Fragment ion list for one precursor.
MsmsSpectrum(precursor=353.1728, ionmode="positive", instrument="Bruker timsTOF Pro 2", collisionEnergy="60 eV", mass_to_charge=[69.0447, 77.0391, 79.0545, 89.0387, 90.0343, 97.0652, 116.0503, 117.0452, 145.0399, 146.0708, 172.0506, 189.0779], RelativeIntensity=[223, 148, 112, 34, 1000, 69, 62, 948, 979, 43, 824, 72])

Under [M+H]+, neutral M equals 353.1728 - 1.0073 = 352.1655 Da.
Taking C18H20N6O2 from the 58 candidates at 10 ppm (+2.1 ppm error, RDBE 12).
Sub-formulas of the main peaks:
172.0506 C9H6N3O+, loss of C9H15N3O
145.0399 C8H5N2O+, loss of C10H16N4O
117.0452 C7H5N2+, loss of C11H16N4O2
90.0343 C6H4N+, loss of C12H17N5O2
69.0447 C3H5N2+, loss of C15H16N4O2
Each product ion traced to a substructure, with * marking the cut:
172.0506 *C(=O)c1ccc(-n2cnnc2)cc1
69.0447 *n1ccnc1
Correct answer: c1(C(=O)NC2CC(Cn3ccnc3)CC2O)ccc(-n2cnnc2)cc1 with formula C18H20N6O2
